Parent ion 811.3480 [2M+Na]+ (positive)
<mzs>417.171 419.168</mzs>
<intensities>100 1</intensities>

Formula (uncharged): C22H23FN4O2. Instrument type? Bruker timsTOF Pro 2. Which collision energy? stepped 20/40/60 eV. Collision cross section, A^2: 296.8.
